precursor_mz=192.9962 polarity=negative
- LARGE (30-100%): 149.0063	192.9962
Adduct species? [M-H]-. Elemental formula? C9H6O3S. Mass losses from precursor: CO2 (carbon dioxide) to 149.0063. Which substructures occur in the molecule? carboxylic acid, phenol, benzene ring, thiophene. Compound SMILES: c12ccsc1cc(C(=O)O)cc2O. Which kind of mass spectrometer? Orbitrap ID-X. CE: NCE 20%.
